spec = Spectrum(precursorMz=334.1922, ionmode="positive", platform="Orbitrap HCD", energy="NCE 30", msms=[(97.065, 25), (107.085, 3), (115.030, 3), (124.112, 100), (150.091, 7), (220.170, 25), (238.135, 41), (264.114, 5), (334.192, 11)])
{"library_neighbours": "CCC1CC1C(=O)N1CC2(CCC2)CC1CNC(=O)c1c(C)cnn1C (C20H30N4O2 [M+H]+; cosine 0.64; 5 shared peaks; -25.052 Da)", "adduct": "[M+H]+", "candidate_formulas": "C18H24FN3O2 (-1.0 ppm), C11H24FN9S (-3.1 ppm), C20H28ClNO (-3.1 ppm), C11H21F2N9O (+3.6 ppm); 15 CHNOPSFCl formulas within 5 ppm", "formula": "C18H24FN3O2", "smiles": "CC1(C)CC1C(=O)N1CC2CCCC2(COc2ncc(F)cn2)C1"}
